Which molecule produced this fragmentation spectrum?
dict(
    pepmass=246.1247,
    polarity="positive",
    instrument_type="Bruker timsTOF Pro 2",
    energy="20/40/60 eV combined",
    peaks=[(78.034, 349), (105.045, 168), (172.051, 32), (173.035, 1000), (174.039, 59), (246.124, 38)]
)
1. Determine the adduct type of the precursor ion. [M+H]+
2. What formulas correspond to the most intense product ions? 173.035 C9H5N2O2+, 172.051 C9H6N3O+
3. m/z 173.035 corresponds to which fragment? C9H5N2O2+
4. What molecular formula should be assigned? C13H15N3O2
5. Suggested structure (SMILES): CCC(C)NC(=O)c1cnc2ccccn2c1=O
